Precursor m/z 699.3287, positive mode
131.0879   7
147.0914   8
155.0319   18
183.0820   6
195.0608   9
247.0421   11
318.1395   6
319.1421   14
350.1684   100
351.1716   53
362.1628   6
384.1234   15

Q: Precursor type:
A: [2M+H]+
Q: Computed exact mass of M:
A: 349.1602
Q: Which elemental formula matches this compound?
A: C18H21F2N3O2
Q: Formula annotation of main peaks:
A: 147.0914 C9H11N2+
Q: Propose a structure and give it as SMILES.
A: COCC1CN(C(=O)c2cc(C)c(F)cc2F)CC1c1cnn(C)c1
Q: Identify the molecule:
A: 4-[(3R,4S)-1-(2,4-difluoro-5-methylbenzoyl)-4-(methoxymethyl)pyrrolidin-3-yl]-1-methyl-1H-pyrazole
Q: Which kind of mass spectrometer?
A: Bruker timsTOF Pro 2
Q: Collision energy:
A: 20/40/60 eV combined
Q: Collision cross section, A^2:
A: 262.1
